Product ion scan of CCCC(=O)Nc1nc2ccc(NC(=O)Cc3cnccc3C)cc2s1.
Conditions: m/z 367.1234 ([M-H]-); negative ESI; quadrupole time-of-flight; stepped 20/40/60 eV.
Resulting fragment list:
S (> 30 %): 164.0052,297.0822 [C15H13N4OS-],367.1241 [C19H19N4O2S-]
M (5–30 %): 136.0108,163.0212,190.0084 [C8H4N3OS-],270.0710 [C14H12N3OS-]
W (≤ 5 %): 137.0184,162.0128 [C7H4N3S-]
CCS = 194.0
